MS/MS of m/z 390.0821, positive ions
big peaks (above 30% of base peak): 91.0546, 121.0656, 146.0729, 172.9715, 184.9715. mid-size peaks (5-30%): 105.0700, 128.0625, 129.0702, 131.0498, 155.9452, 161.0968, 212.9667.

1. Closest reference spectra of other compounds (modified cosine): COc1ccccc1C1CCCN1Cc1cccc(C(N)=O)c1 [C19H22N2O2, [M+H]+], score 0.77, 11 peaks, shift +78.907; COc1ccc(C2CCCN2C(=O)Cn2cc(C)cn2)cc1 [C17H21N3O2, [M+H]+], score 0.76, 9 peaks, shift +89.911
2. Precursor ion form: [M+H]+
3. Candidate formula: C18H20BrN3O2
4. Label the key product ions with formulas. 184.9715 C6H6BrN2+, 172.9715 C5H6BrN2+, 146.0729 C8H8N3+, 121.0656 C8H9O+, 91.0546 C7H7+
5. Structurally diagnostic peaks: 91.0546 = benzyl/tropylium
6. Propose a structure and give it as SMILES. COc1ccc(C2CCCN2CC(=O)Nc2ccc(Br)cn2)cc1
7. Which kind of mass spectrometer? Bruker timsTOF Pro 2
8. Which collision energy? 60 eV
9. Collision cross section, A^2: 185.9
